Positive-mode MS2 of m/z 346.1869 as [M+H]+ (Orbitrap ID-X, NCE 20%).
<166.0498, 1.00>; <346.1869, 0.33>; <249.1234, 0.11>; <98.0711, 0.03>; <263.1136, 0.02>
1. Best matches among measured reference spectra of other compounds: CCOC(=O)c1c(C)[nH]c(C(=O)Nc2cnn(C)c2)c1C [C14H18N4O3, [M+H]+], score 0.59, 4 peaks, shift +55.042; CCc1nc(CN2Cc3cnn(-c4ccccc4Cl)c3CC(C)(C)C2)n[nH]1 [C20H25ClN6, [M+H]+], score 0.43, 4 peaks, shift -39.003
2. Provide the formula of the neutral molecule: C17H23N5O3
3. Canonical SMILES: CCn1cnnc1C1CCCCN1C(=O)c1ccc(OC)nc1OC
4. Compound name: 3-[2-(4-ETHYL-4H-1,2,4-TRIAZOL-3-YL)PIPERIDINE-1-CARBONYL]-2,6-DIMETHOXYPYRIDINE
